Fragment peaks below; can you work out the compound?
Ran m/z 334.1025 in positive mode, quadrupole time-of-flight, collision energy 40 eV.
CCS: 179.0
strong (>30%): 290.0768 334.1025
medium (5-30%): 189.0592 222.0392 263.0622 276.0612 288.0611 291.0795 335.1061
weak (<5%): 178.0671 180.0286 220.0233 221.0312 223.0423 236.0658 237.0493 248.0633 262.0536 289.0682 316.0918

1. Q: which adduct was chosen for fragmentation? [M+H]+
2. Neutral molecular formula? C16H16FN3O2S
3. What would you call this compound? 7-fluoro-6-[2-(morpholin-4-yl)-1,3-thiazol-4-yl]-1,2,3,4-tetrahydroquinolin-2-one
4. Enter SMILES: O=C1CCc2cc(-c3csc(N4CCOCC4)n3)c(F)cc2N1
